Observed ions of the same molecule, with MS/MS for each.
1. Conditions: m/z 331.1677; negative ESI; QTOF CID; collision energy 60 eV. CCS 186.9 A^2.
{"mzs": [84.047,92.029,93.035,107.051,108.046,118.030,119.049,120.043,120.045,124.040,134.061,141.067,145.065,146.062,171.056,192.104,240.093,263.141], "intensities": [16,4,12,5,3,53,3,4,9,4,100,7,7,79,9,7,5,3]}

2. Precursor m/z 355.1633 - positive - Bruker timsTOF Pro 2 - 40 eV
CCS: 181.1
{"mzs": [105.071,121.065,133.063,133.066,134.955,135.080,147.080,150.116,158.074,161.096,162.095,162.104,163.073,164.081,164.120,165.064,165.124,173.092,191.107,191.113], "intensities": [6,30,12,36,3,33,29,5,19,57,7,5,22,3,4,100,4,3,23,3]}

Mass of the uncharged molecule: 332.1750 from 331.1677 as [M-H]-; 332.1741 from 355.1633 as [M+Na]+.
{"formula": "C18H24N2O4", "fragments": "from the [M+Na]+ precursor, 165.064 C6H10N2NaO2+, 161.096 C11H13O+, 135.080 C9H11O+, 133.066 C9H9O+, 121.065 C8H9O+", "smiles": "COc1ccc(C2(NC(=O)CNC(=O)C3CC3)CCOCC2)cc1"}
